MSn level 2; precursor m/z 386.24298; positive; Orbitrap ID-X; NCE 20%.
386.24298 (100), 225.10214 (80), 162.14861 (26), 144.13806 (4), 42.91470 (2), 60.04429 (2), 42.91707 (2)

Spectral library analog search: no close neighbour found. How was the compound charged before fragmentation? [M+H]+. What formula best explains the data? C22H31N3O3. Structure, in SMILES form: CC(NC(=O)NC(CO)CC(O)C(C)(C)C)c1ccc(-c2ccncc2)cc1.
